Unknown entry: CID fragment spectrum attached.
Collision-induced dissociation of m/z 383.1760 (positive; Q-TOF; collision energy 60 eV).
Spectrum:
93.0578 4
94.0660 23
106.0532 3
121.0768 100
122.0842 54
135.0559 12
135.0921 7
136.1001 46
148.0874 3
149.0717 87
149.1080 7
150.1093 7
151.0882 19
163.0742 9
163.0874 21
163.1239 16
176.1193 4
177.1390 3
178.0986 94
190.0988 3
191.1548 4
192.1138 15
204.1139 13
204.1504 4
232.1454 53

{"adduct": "[M+H]+", "formula": "C17H26N4O4S", "rdbe": "7", "groups": "amide; aniline nitrogen; sulfonamide; pyridine; piperidine; morpholine", "smiles": "N1(S(=O)(=O)C2CCCN(C(=O)c3ccc(N(C)C)nc3)C2)CCOCC1"}
